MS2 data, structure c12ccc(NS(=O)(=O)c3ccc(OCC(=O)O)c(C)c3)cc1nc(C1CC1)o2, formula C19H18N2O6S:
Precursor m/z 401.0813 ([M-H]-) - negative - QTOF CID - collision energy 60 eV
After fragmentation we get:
abundant [>30%] at m/z 106.043 [C7H6O-],122.037 [C7H6O2-].
less abundant [5-30%] at m/z 171.056 [C10H7N2O-],172.065.
low abundance [<5%] at m/z 170.005 [C7H6O3S-],105.023,209.073.
CCS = 189.6
